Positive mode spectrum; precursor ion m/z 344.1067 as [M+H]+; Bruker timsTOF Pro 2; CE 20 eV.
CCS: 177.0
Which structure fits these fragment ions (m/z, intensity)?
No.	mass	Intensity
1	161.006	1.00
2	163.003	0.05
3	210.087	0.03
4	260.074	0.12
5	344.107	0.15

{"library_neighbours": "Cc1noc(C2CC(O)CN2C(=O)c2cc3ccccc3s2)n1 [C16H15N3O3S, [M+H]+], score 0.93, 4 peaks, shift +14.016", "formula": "C17H17N3O3S", "smiles": "C1C(OC)CN(C(=O)c2cc3ccccc3s2)C1c1nc(C)no1"}
